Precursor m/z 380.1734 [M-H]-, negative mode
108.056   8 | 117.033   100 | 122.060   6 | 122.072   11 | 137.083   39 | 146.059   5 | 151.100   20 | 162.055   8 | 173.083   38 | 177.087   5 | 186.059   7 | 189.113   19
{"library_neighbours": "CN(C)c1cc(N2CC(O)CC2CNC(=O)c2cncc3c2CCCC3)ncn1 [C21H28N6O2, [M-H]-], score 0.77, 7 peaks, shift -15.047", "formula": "C20H23N5O3", "groups": "amide; alcohol; benzene ring; pyrrolidine; furan; pyrimidine", "smiles": "CN(C)c1cc(N2CC(O)CC2CNC(=O)c2ccc3ccoc3c2)ncn1", "name": "N-{[(2R,4R)-1-[6-(dimethylamino)pyrimidin-4-yl]-4-hydroxypyrrolidin-2-yl]methyl}-1-benzofuran-6-carboxamide", "instrument": "Bruker timsTOF Pro 2", "collision_energy": "60 eV", "ccs": "207.0"}
